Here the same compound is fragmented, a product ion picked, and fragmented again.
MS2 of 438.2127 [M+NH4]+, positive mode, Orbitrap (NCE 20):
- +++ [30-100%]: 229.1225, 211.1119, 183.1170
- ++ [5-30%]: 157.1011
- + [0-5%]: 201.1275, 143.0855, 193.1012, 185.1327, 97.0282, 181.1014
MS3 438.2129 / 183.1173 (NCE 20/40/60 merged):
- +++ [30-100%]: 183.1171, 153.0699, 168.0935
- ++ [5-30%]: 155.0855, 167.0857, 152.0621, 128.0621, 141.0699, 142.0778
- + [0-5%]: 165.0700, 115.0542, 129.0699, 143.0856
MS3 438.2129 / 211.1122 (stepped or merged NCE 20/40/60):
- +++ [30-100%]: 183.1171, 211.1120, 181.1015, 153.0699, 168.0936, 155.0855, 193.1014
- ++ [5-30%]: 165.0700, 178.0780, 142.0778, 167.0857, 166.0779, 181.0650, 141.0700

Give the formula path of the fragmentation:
C22H32NO8+, minus C8H17NO8 gives C14H15+
C22H32NO8+, minus C7H17NO7 gives C15H15O+
Deduce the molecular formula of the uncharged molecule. C22H28O8
Output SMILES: C=C1C(=O)OC2C=C(C)C(OC(C)=O)CC=C(C)CC(OC(=O)C(=CCO)CO)C12
